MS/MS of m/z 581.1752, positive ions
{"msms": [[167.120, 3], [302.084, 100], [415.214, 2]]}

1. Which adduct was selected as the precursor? [2M+Na]+
2. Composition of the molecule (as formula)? C14H17NO3S
3. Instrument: Bruker timsTOF Pro 2
4. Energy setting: 60 eV
5. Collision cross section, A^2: 284.4
